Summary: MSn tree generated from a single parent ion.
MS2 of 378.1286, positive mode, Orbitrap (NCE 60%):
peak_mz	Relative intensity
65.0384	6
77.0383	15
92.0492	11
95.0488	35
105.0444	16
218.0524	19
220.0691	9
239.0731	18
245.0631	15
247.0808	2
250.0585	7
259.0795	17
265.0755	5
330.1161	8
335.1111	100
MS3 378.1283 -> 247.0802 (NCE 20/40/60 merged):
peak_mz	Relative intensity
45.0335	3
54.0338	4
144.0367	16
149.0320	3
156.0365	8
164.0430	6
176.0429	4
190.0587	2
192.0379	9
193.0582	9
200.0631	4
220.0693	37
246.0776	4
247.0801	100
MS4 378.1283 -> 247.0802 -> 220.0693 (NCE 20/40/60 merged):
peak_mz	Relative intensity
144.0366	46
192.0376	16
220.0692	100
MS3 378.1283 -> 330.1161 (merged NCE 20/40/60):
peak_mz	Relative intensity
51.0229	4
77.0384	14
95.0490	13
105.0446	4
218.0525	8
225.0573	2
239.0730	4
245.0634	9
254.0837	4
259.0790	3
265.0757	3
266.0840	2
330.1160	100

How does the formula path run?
C16H15F3N7O+ -(FHN2)-> C16H14F2N5O+
- Ion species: [M+H]+
- Formula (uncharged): C16H14F3N7O
- Give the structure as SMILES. C1CN(c2ncc(-c3nnnn3-c3ccccc3)c(C(F)(F)F)n2)CCO1
- Identify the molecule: 4-[5-(1-phenyl-1H-tetraazol-5-yl)-4-(trifluoromethyl)-2-pyrimidinyl]morpholine
